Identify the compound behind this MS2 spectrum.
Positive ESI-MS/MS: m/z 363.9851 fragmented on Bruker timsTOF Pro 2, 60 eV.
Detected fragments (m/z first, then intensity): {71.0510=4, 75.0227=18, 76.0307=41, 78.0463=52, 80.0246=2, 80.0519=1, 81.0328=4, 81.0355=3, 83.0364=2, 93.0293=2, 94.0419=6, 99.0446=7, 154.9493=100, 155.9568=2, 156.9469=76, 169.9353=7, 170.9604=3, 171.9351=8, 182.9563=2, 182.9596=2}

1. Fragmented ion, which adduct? [M+H]+
2. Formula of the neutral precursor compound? C12H14BrNO5S
3. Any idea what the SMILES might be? COc1ccc(Br)cc1S(=O)(=O)NC1CC(C(=O)O)C1
